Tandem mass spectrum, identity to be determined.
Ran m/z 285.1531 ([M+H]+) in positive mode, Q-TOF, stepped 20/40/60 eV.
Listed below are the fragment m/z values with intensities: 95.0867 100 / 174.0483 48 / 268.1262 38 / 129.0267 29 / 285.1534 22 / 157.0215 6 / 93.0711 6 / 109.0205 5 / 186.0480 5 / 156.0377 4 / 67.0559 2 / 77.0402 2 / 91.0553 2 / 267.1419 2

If [M+H]+ is correct, the neutral compound is 285.1531 - 1.0073 = 284.1458 Da.
20 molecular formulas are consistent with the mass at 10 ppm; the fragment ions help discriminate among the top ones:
C13H18F2N4O +3.4 ppm, 100%
C9H25N4O2PS +7.9 ppm, 94%
C8H21FN6O2S +9.7 ppm, 98%
Scoring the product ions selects C13H18F2N4O (mass error +3.4 ppm, RDBE 6).
MS2 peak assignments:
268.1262 C13H16F2N3O+, loss of ammonia (H3N)
186.0480 C7H6F2N3O+, loss of C6H13N
174.0483 C6H6F2N3O+, loss of C7H13N
157.0215 C6H3F2N2O+, loss of C7H16N2
156.0377 C6H4F2N3+, loss of C7H15NO
129.0267 C5H3F2N2+, loss of C8H16N2O
95.0867 C7H11+, loss of C6H8F2N4O
The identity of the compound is C1CCCCC1(N)CNC(=O)c1cc(C(F)F)ncn1, formula C13H18F2N4O.
